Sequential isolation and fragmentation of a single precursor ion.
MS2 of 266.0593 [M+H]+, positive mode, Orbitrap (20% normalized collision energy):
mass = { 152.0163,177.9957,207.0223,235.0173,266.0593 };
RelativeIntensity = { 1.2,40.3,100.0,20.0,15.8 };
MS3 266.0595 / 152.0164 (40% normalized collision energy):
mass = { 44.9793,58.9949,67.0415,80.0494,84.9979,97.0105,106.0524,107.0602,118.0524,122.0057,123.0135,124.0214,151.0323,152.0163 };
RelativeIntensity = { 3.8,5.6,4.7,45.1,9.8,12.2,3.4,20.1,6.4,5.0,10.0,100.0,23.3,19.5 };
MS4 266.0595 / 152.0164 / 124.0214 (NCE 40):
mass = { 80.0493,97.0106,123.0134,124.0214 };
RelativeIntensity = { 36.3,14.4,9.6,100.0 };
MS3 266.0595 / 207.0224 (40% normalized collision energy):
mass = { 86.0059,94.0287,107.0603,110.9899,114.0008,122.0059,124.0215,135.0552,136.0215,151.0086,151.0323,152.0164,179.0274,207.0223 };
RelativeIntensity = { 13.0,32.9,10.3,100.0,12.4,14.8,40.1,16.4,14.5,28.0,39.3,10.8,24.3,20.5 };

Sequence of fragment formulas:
C11H12N3O3S+, minus C4H6N2O2 gives C7H6NOS+, minus CO gives C6H6NS+
C11H12N3O3S+, minus C2H5NO gives C9H7N2O2S+
Deduce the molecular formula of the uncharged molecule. C11H11N3O3S
Elucidated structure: CNC(=O)CNC(=O)c1cnc(-c2ccco2)s1
